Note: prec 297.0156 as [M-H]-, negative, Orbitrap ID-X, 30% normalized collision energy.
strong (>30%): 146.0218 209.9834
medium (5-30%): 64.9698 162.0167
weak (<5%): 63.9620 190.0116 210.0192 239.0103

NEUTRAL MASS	298.0235
PRECURSOR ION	C9H8F3N2O4S-
FRAGMENTS	146.0218 C6H3F3N-, 64.9698 HO2S-
FORMULA	C9H9F3N2O4S
RDBE	5
GROUPS	carboxylic acid; sulfonamide; pyridine; trifluoromethyl
SMILES	CN(CC(=O)O)S(=O)(=O)c1ccc(C(F)(F)F)nc1
